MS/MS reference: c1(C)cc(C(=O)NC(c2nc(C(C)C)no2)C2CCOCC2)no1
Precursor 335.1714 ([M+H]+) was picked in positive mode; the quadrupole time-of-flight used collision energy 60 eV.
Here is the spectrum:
major [30-100%]: 110.024 | moderate [5-30%]: 97.065 / 77.039 / 79.054 / 69.070 / 80.050 / 67.054 | minor [0-5%]: 82.065 / 94.065 / 92.049 / 81.045 / 95.051 / 122.060 / 109.075 / 104.050 / 131.059 / 109.039 / 149.072
